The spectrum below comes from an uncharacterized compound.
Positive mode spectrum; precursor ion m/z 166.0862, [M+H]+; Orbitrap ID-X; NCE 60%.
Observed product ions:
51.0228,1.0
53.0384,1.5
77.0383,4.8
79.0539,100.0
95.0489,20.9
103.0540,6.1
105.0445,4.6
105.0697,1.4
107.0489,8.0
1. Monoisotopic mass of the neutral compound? 165.0790
2. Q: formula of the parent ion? C9H12NO2+
3. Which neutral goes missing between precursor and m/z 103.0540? CH5NO2
4. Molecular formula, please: C9H11NO2
5. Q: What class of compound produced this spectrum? Organic acids and derivatives > Carboxylic acids and derivatives
6. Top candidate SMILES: NC(CC(=O)O)c1ccccc1
7. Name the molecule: (s)-3-amino-3-phenylpropionic acid
